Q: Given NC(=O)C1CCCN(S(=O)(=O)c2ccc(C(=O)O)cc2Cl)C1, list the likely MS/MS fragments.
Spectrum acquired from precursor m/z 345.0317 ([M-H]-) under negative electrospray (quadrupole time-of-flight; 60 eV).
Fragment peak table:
63.9631	74
64.9719	54
79.9818	23
92.0289	31
92.0505	21
98.0609	29
111.0012	999
126.0118	225
126.0163	37
126.9941	30
126.9967	52
127.0886	121
148.0422	21
174.9634	661
189.9723	242
189.9780	80
Ion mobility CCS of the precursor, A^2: 167.8
